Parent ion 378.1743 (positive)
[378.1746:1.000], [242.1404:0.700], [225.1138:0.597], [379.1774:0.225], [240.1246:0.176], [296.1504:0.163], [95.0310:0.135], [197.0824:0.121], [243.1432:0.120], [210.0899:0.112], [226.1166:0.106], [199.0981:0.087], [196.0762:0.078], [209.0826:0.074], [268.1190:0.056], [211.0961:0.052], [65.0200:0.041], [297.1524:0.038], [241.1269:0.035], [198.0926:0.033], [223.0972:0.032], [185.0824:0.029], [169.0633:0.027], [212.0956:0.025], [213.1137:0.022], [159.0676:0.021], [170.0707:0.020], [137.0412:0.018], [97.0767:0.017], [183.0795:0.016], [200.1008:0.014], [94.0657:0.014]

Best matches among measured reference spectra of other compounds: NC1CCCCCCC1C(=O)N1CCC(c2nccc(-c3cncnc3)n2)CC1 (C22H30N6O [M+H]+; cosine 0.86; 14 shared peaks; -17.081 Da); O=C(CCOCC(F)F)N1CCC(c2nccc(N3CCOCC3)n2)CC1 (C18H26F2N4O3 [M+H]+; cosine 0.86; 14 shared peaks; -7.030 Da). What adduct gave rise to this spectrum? [M+H]+. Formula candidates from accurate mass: C18H21F2N5O2 (+1.8 ppm), C11H24N9O4P (-4.9 ppm), C12H24ClN9O3 (-5.4 ppm), C14H30Cl2FN3O3 (+5.8 ppm); 75 CHNOPSFCl formulas within 10 ppm. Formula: C18H21F2N5O2. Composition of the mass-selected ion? C18H22F2N5O2+. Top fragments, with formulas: 242.1404 C13H16N5+, 240.1246 C13H14N5+, 225.1138 C13H13N4+. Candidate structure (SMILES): O=C(CCOCC(F)F)N1CCC(c2nccc(-c3cncnc3)n2)CC1. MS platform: Bruker timsTOF Pro 2. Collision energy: stepped 20/40/60 eV. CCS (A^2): 192.9.
